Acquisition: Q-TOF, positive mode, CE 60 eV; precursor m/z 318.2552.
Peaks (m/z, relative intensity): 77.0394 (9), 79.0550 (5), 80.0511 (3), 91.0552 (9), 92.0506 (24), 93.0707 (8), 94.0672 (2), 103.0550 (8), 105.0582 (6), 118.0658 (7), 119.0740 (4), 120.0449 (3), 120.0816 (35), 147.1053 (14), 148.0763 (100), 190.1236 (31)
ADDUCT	[M+H]+
FORMULA	C19H31N3O
SMILES	CCN(c1ccc(C(=O)NC2(CN(C)C)CCC2)cc1)C(C)C
NAME	N-{1-[(dimethylamino)methyl]cyclobutyl}-4-[ethyl(propan-2-yl)amino]benzamide
